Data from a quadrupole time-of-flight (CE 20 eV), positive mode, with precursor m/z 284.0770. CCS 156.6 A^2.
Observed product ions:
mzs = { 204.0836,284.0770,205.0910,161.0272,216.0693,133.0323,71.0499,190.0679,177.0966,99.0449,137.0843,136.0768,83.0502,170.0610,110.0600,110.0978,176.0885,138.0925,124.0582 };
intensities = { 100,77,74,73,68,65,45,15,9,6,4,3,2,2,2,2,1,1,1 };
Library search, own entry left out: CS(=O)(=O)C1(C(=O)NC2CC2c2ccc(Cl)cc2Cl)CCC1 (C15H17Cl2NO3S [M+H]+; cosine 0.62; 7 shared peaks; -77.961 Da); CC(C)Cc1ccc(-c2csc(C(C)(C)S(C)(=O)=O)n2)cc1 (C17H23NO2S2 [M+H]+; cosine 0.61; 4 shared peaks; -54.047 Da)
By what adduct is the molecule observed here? [M+H]+
Which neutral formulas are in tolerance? C8H10ClN9O (+0.1 ppm), C10H15F2NO4S (+2.6 ppm), C11H16F3NS2 (+7.4 ppm); 31 CHNOPSFCl formulas within 10 ppm
What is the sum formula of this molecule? C10H15F2NO4S
Determine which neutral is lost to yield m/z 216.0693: CH2F2O
Detected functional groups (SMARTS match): amide; sulfone
Give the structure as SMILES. CS(=O)(=O)C1(C(=O)N2CC(OC(F)F)C2)CCC1
